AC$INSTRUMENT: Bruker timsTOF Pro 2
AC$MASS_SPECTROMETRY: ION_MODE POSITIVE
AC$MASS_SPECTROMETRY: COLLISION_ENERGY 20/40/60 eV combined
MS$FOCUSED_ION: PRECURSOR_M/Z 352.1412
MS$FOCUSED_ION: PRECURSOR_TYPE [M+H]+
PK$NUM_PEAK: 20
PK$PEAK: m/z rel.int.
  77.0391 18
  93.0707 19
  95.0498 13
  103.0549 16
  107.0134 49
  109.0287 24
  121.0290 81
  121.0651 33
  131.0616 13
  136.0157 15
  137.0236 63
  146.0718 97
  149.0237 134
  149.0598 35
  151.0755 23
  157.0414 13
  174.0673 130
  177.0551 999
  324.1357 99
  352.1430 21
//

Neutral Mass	351.1331
Fragments	177.0551 C10H9O3+, 149.0237 C8H5O3+, 121.0290 C7H5O2+
Formula	C18H17N5O3
Groups	amide, benzene ring
Smiles	Cc1c(NC(=O)c2ccc3c(c2)OCCCO3)cccc1-n1cnnn1
